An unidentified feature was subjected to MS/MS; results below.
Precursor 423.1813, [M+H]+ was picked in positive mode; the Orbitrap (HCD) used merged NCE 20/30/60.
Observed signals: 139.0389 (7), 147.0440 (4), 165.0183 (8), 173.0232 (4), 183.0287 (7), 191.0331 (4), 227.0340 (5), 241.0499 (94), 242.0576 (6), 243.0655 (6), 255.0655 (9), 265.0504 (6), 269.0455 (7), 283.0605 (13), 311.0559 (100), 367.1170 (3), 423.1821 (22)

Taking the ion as [M+H]+, the neutral mass is 423.1813 - 1.0073 = 422.1740 Da.
82 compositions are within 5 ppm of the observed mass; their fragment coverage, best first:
C25H26O6 +2.6 ppm, 100%
C18H26N6O4S +0.9 ppm, 97%
C16H28F2N6OS2 +1.5 ppm, 89%
C25H26O6 was retained as the molecular formula: +2.6 ppm, RDBE 13, best fragment agreement.
Which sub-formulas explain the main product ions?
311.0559 C17H11O6+, loss of C8H16
283.0605 C16H11O5+, loss of C9H16O
269.0455 C15H9O5+, loss of C10H18O
265.0504 C16H9O4+, loss of C9H18O2
255.0655 C15H11O4+, loss of C10H16O2
243.0655 C14H11O4+, loss of C11H16O2
241.0499 C14H9O4+, loss of C11H18O2
Parts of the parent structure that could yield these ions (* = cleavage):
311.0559 *Cc1c(-c2ccc(O)cc2O)oc2c(C*)c(O)cc(O)c2c1=O
Structure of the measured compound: Mulberrin, C25H26O6, c1(-c2ccc(O)cc2O)oc2c(CC=C(C)C)c(O)cc(O)c2c(=O)c1CC=C(C)C.
Name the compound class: Flavones
Which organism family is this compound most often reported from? Moraceae
